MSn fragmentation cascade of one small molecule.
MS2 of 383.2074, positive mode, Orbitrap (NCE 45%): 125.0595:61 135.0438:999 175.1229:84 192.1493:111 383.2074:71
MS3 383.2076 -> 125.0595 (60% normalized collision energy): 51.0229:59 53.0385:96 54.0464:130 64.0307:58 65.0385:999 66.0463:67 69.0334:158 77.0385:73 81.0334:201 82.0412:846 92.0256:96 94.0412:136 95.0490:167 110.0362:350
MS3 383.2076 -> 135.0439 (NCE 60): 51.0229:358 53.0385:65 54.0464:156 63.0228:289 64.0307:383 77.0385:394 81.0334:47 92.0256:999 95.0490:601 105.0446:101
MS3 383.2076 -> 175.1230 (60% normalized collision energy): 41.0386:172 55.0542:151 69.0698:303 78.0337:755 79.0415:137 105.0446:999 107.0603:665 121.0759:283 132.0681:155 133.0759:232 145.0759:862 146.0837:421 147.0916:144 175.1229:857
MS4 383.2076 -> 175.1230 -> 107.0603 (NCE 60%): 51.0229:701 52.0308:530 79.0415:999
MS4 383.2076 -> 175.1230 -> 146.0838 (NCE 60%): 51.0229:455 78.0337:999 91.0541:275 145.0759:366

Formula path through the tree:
C21H27N4O3+ -(C13H20N4O)-> C8H7O2+
C21H27N4O3+ -(C10H12N2O3)-> C11H15N2+ -(C5H8)-> C6H7N2+
C21H27N4O3+ -(C10H12N2O3)-> C11H15N2+ -(C2H5)-> C9H10N2+
Adduct	[M+H]+
Formula	C21H26N4O3
Smiles	COc1cccc(C(=O)NCC(=O)NCC2CCN(c3ccncc3)CC2)c1
